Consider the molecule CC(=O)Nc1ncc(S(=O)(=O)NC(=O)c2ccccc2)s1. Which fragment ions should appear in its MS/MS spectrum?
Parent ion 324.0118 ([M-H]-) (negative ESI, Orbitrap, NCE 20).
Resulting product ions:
mass/charge|RA|assignment
83.024|26|
120.045|61|C7H6NO-
138.996|19|C5H3N2OS-
141.012|11|C5H5N2OS-
157.007|6|
218.039|9|
282.000|19|C10H8N3O3S2-
324.011|100|C12H10N3O4S2-
